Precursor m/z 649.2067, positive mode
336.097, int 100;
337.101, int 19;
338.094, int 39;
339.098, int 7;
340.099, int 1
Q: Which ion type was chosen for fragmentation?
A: [2M+Na]+
Q: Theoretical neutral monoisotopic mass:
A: 313.1081
Q: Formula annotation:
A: C15H20ClNO4
Q: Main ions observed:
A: 336.097 C15H20ClNNaO4+
Q: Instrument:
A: Bruker timsTOF Pro 2
Q: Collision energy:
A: stepped 20/40/60 eV
Q: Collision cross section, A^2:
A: 257.2
